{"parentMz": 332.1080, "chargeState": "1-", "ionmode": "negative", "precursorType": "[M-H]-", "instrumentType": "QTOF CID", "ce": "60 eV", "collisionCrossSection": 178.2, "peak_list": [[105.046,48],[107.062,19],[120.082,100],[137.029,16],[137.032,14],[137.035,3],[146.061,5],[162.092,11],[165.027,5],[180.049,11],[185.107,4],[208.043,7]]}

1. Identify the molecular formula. C16H19N3O3S
2. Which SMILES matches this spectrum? CC(=O)Nc1cc(C)c(S(=O)(=O)Nc2ccc(C)cn2)c(C)c1
3. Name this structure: N-{3,5-dimethyl-4-[(5-methylpyridin-2-yl)sulfamoyl]phenyl}acetamide
